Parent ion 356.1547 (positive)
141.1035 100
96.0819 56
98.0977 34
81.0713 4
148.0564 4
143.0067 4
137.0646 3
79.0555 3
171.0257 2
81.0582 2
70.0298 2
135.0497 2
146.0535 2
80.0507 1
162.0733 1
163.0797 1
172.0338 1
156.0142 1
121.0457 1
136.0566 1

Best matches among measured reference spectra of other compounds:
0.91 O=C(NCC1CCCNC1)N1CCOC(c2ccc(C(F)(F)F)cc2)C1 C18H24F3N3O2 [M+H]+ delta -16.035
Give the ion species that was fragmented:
[M+H]+
Formula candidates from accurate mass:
C15H22FN5O2S (-1.1 ppm), C18H27ClNO2P (+1.8 ppm), C16H26N3O2PS (-2.6 ppm), C17H23ClFN3O2 (+3.2 ppm), C13H21F4N5S (+5.8 ppm); 57 CHNOPSFCl formulas within 10 ppm
Suggest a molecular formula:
C17H23ClFN3O2
Which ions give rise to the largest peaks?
148.0564 C9H7FN+; 143.0067 C7H5ClF+; 141.1035 C7H13N2O+; 98.0977 C6H12N+; 96.0819 C6H10N+; 81.0713 C6H9+
Output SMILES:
O=C(NCC1CCCNC1)N1CCOC(c2ccc(F)c(Cl)c2)C1
Which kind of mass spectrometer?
Bruker timsTOF Pro 2
Energy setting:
60 eV
Collision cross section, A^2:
174.6
